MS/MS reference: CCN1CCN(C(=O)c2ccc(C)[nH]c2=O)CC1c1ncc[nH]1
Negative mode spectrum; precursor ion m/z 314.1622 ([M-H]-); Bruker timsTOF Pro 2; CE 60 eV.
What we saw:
     mass abundance
===================
  93.0457         5
 105.0330         5
 106.0412        46
 107.0492       100
 108.0468        59
 122.0726         4
 179.0829         4
 179.1302        14
